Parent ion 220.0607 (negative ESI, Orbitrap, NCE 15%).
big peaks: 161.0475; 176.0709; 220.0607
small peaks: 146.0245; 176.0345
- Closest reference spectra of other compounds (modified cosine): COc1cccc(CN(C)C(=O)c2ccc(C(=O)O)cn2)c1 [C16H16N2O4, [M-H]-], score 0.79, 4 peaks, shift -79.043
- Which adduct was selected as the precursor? [M-H]-
- Composition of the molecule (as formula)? C11H11NO4
- Which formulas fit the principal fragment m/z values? 176.0709 C10H10NO2-; 176.0345 C9H6NO3-; 161.0475 C9H7NO2-
- Name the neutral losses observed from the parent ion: CO2 (carbon dioxide) to 176.0709
- Any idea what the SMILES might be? COc1cc(OC)c2[nH]c(C(=O)O)cc2c1
- Any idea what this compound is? 5,7-dimethoxy-1H-indole-2-carboxylic Acid
